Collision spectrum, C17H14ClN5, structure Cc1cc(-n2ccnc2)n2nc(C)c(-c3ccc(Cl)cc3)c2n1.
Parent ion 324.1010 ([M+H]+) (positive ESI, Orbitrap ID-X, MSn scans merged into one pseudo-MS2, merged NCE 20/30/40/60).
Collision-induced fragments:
69.0446 / 2 = C3H5N2+; 119.0602 / 3; 156.0679 / 2; 164.0260 / 2; 176.0135 / 3; 179.0602 / 8; 180.0681 / 10; 187.0977 / 4; 188.0260 / 5; 189.0212 / 4; 190.0291 / 7; 191.0369 / 5; 215.0370 / 14; 221.0947 / 4 = C14H11N3+; 248.1055 / 4; 256.0635 / 15 = C14H11ClN3+; 283.0747 / 4; 288.1244 / 4 = C17H14N5+; 289.1323 / 4 = C17H15N5+; 324.1010 / 100 = C17H15ClN5+
